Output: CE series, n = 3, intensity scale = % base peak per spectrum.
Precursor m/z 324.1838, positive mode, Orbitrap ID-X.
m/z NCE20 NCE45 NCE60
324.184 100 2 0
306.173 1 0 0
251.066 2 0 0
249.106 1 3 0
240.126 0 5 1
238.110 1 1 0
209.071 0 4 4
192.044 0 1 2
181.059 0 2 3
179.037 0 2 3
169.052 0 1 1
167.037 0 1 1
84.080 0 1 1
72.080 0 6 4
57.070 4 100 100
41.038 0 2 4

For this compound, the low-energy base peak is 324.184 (C17H27ClN3O+) and the high-energy base peak is 57.070 (C4H9+).
1. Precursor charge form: [M+H]+
2. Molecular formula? C17H26ClN3O
3. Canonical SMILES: CCN1CCN(c2c(Cl)cccc2NC(=O)C(C)(C)C)CC1
4. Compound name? N-[3-chloro-2-(4-ethylpiperazin-1-yl)phenyl]-2,2-dimethylpropanamide
